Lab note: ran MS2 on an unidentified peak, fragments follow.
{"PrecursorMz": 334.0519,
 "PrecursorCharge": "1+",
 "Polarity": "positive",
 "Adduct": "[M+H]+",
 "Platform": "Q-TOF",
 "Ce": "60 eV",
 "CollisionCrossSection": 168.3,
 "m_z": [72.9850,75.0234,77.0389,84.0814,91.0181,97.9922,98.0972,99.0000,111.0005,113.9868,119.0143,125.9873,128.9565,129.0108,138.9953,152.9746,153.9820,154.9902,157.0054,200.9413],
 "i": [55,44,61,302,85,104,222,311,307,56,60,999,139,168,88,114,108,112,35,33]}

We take [M+H]+, so the intact neutral weighs 334.0519 - 1.0073 = 333.0446 Da.
Of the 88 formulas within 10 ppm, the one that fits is C13H16ClNO5S (+2.6 ppm, RDBE 6).
Explained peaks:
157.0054 C7H6ClO2+, loss of C6H11NO3S
154.9902 C7H4ClO2+, loss of C6H13NO3S
152.9746 C7H2ClO2+, loss of C6H15NO3S
138.9953 C7H4ClO+, loss of C6H13NO4S
129.0108 C6H6ClO+, loss of C7H11NO4S
119.0143 C7H3O2+, loss of C6H14ClNO3S
111.0005 C6H4Cl+, loss of C7H13NO5S
84.0814 C5H10N+, loss of C8H7ClO5S
77.0389 C6H5+, loss of C7H12ClNO5S; phenyl
Substructure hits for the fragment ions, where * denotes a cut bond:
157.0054 *c1cc(Cl)cc(C(=O)O)c1*
154.9902 *c1cc(Cl)cc(C(=O)O)c1*
152.9746 *c1cc(Cl)cc(C(=O)O)c1*
138.9953 *c1cc(Cl)cc(*)c1OC
The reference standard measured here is 5-chloro-2-methoxy-3-[(3-methylpyrrolidin-1-yl)sulfonyl]benzoic acid, C13H16ClNO5S, COc1c(C(=O)O)cc(Cl)cc1S(=O)(=O)N1CCC(C)C1.
No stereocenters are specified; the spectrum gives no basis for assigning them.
